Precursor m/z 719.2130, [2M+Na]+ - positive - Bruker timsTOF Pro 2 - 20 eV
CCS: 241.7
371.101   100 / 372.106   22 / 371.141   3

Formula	C15H19F3N2O2S
Rdbe	6
